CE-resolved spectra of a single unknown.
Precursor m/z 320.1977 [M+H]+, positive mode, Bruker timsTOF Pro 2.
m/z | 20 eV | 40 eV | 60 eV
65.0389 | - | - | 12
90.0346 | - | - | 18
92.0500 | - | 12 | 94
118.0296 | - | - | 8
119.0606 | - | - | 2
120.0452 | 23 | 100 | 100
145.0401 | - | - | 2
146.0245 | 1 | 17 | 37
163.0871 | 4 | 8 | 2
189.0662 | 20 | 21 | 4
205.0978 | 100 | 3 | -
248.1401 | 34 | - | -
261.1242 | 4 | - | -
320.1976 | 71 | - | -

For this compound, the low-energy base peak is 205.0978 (C11H13N2O2+) and the high-energy base peak is 120.0452 (C7H6NO+).
{"formula": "C17H25N3O3", "smiles": "CC(C)NC(=O)Nc1ccc(C(=O)N2CCOCC2(C)C)cc1", "name": "1-[4-(3,3-dimethylmorpholine-4-carbonyl)phenyl]-3-(propan-2-yl)urea"}
